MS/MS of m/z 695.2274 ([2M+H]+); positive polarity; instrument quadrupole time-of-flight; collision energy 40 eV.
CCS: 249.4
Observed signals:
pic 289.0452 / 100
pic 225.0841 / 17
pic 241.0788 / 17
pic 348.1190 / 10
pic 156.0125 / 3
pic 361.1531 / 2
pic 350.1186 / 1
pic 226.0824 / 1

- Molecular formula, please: C17H18FN3O2S
